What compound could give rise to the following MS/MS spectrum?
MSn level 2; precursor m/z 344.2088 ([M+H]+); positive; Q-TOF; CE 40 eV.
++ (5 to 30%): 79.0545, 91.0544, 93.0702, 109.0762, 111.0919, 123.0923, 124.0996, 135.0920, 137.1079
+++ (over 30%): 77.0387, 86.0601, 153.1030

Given [M+H]+, one obtains M = 344.2088 - 1.0073 = 343.2015 Da.
Of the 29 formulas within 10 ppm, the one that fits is C18H25N5O2 (+2.0 ppm, RDBE 9).
Breaking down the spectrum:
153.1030 C8H13N2O+, loss of C10H13N3O
111.0919 C6H11N2+, loss of C12H15N3O2
91.0544 C7H7+, loss of C11H19N5O2
86.0601 C4H8NO+, loss of C14H18N4O
77.0387 C6H5+, loss of C12H21N5O2
Solution: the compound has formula C18H25N5O2 and SMILES C#CCCC1(CCC(=O)N2CCOCC2c2c(C)nn(C)c2C)N=N1.
